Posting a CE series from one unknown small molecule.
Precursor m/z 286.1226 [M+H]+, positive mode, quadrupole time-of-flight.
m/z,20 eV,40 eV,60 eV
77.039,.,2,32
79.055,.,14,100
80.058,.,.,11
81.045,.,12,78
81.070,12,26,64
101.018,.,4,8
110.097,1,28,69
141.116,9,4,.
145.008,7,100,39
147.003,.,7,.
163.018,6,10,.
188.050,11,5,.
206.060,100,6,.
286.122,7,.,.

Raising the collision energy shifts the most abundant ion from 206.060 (C6H12N3O3S+) to 79.055 (C6H7+).
Write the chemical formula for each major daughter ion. 206.060 C6H12N3O3S+, 188.050 C6H10N3O2S+, 145.008 C4H5N2O2S+, 110.097 C7H12N+, 81.070 C6H9+, 81.045 C4H5N2+, 79.055 C6H7+, 77.039 C6H5+
Deduce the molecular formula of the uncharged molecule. C12H19N3O3S
Which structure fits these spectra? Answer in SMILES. Cn1cnc(S(=O)(=O)N2CCOC3(CCCC3)C2)c1
